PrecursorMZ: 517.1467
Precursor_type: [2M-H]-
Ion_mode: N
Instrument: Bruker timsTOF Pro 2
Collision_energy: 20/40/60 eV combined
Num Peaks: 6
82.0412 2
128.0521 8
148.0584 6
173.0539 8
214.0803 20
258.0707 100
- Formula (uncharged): C10H11F2N3O3
- Fragment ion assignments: 148.0584 C6H8F2NO-; 128.0521 C6H7FNO-
- Give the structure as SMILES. O=C(CC1CC(F)(F)C1)Nc1cc(C(=O)O)[nH]n1
- Any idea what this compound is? 3-[2-(3,3-difluorocyclobutyl)acetamido]-1H-pyrazole-5-carboxylic acid
